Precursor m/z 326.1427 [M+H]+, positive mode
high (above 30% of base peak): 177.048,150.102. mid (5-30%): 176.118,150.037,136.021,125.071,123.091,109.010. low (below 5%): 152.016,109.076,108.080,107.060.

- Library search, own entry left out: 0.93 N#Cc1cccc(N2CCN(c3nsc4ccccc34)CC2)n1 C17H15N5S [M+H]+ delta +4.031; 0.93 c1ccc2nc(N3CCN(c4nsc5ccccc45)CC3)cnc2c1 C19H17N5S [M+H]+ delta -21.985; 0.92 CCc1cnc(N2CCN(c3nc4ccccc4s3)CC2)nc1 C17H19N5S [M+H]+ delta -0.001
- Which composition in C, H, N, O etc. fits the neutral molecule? C17H19N5S
- Mass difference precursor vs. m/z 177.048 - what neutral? C8H11N3
- SMILES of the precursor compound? Cc1cc(C)nc(N2CCN(c3nsc4ccccc34)CC2)n1
- Which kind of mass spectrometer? Orbitrap ID-X
- CE: NCE 60
